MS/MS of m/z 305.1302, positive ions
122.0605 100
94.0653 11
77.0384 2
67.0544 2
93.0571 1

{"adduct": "[M+H]+", "neutral_mass": "304.1223", "formula": "C16H17FN2O3", "groups": "ester; amide; methoxy; benzene ring; aryl fluoride", "name": "methyl 2-[(3,5-dimethyl-1H-pyrrol-2-yl)formamido]-2-(2-fluorophenyl)acetate", "smiles": "C(=O)(OC)C(NC(=O)c1[nH]c(C)cc1C)c1ccccc1F", "instrument": "Bruker timsTOF Pro 2", "collision_energy": "40 eV", "ccs": "165.7"}
